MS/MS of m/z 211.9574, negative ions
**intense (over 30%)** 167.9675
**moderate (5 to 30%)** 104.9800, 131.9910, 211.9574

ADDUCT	[M-H]-
FORMULA	C8H4ClNO2S
SMILES	s1cc(C(=O)O)c2cc(Cl)cnc12
NAME	5-chlorothieno[2,3-b]pyridine-3-carboxylic acid
INSTRUMENT	Orbitrap ID-X
COLLISION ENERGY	NCE 15/20/60 merged
